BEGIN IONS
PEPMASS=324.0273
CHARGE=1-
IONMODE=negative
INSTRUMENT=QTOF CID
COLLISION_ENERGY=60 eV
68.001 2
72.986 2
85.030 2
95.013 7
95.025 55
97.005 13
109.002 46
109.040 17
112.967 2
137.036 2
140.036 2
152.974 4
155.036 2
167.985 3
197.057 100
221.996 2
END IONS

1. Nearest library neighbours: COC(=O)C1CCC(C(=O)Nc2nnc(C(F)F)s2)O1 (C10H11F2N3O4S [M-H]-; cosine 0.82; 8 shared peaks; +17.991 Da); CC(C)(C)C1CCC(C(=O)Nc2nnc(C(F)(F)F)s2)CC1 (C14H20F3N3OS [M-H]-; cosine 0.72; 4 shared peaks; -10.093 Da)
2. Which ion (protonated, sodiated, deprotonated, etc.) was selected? [M-H]-
3. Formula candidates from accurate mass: C9H13Cl2N5O4 (+0.4 ppm), C10H10F3N3O4S (+0.5 ppm), C10H13F2N3O3S2 (-6.3 ppm), C10H11ClF3N5S (-9.2 ppm), C12H9ClFN5O3 (-9.9 ppm); 93 CHNOPSFCl formulas within 10 ppm
4. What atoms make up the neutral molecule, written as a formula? C10H10F3N3O4S
5. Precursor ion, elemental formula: C10H9F3N3O4S-
6. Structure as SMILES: COC(=O)C1CCC(C(=O)Nc2nnc(C(F)(F)F)s2)O1
7. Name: methyl (2R,5S)-5-{[5-(trifluoromethyl)-1,3,4-thiadiazol-2-yl]carbamoyl}oxolane-2-carboxylate
